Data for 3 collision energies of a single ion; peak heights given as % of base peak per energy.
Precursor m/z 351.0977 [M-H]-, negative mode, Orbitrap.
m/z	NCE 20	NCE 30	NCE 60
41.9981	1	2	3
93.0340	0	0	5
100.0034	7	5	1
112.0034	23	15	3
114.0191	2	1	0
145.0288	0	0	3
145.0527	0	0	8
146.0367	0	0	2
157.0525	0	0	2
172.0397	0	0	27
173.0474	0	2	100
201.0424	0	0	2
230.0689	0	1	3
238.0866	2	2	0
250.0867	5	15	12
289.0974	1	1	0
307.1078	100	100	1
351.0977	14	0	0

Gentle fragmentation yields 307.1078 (C18H15N2O3-) as the main ion, while stronger fragmentation makes 173.0474 (C10H7NO2-) the main ion.
Which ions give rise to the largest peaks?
307.1078 C18H15N2O3-, 250.0867 C16H12NO2-, 173.0474 C10H7NO2-, 172.0397 C10H6NO2-
Candidate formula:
C19H16N2O5
Structure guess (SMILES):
Cc1nc(C(=O)NCC(=O)O)c(O)c2ccc(Oc3ccccc3)cc12
Name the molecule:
Roxadustat
